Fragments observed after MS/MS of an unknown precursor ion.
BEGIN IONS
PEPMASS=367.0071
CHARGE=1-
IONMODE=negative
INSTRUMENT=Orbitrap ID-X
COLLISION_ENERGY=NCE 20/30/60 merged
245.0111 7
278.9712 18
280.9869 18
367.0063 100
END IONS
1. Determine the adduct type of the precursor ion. [M-H]-
2. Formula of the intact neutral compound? C16H14Cl2N2O2S
3. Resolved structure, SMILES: O=C(Nc1cccc(Cl)c1Cl)c1ccc(OC2CCSC2)nc1
